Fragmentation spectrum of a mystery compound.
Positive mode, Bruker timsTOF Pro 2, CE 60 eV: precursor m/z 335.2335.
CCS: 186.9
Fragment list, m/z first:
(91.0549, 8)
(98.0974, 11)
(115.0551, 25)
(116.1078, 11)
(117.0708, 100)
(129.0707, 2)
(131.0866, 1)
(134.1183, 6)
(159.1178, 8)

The [M+H]+ assignment implies a neutral mass of 335.2335 - 1.0073 = 334.2262 Da.
Mass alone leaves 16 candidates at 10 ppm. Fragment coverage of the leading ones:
C19H30N2O3 +1.7 ppm, 100%
C17H27FN6 -5.7 ppm, 90%
C15H26N8O +9.8 ppm, 97%
C19H30N2O3 accounts for m/z 134.1183 as C6H16NO2+, something the runner-up C15H26N8O cannot do.
Fragment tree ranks C19H30N2O3 first (+1.7 ppm, RDBE 6).
Peak-by-peak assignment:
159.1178 C12H15+, loss of C7H16N2O3
134.1183 C6H16NO2+, loss of C13H15NO
117.0708 C9H9+, loss of C10H22N2O3
116.1078 C6H14NO+, loss of C13H17NO2
115.0551 C9H7+, loss of C10H24N2O3
98.0974 C6H12N+, loss of C13H19NO3
91.0549 C7H7+, loss of C12H24N2O3; benzyl/tropylium
The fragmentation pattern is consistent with CC(O)CN(C(=O)NC1CCc2ccc(C(C)C)cc21)C(C)CO, formula C19H30N2O3.
